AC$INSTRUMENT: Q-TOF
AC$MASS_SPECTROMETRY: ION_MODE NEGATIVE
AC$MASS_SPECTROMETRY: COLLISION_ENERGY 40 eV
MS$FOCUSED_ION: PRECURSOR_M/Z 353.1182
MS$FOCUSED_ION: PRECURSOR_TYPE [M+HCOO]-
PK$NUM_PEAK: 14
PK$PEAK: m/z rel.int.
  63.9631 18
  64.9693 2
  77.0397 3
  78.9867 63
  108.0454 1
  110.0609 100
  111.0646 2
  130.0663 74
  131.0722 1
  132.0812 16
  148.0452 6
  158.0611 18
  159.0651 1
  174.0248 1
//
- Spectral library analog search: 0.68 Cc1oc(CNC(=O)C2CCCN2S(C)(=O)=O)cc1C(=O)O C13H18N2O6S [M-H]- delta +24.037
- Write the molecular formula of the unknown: C15H20N2O3S
- What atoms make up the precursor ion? C16H21N2O5S-
- RDBE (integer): 7
- Substructures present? sulfone, urea, benzene ring
- Structural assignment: c1ccc(C2CC2NC(=O)NC2CS(=O)(=O)CC2C)cc1
